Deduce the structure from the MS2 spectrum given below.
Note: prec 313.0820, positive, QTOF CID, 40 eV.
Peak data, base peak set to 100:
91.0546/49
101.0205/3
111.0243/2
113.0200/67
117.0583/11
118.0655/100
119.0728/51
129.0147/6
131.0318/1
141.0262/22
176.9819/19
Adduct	[M+H]+
Formula	C14H14F2N2O2S
Smiles	c1cc(F)c(S(=O)(=O)NCC(N)c2ccccc2)cc1F
Name	N-(2-amino-2-phenylethyl)-2,5-difluorobenzene-1-sulfonamide
